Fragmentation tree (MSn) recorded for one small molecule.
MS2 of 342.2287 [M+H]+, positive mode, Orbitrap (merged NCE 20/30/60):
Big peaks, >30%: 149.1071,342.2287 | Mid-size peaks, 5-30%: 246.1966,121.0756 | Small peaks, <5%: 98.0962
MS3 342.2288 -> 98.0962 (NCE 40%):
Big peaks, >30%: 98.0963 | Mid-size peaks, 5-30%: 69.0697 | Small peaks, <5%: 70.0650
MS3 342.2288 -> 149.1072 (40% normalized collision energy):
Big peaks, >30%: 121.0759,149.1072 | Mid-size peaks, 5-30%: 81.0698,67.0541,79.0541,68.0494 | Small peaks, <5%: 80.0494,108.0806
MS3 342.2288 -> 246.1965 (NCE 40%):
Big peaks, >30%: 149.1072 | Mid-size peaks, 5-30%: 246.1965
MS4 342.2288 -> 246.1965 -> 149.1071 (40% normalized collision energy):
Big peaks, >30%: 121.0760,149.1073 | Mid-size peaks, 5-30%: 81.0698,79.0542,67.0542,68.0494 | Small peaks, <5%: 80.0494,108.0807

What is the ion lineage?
C19H28N5O+ -(C13H16N4O)-> C6H12N+
C19H28N5O+ -(C10H15N3O)-> C9H13N2+
C19H28N5O+ -(C4H4N2O)-> C15H24N3+ -(C6H11N)-> C9H13N2+
Q: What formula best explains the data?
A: C19H27N5O
Q: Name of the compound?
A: 2-methyl-3-({4-[(pyrazin-2-yloxy)methyl]piperidin-1-yl}methyl)-4,5,6,7-tetrahydro-2H-indazole
Q: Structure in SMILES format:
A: Cn1nc2c(c1CN1CCC(COc3cnccn3)CC1)CCCC2
